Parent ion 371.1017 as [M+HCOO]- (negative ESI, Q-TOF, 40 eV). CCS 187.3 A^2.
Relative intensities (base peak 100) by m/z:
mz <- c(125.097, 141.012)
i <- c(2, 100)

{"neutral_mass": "326.1033", "formula": "C15H19ClN2O4", "fragments": "141.012 C7H6ClO-", "rdbe": "7", "name": "(2S,4S)-1-[2-(4-chloro-2-methylphenoxy)acetyl]-4-methoxypyrrolidine-2-carboxamide", "smiles": "COC1CC(C(N)=O)N(C(=O)COc2ccc(Cl)cc2C)C1"}
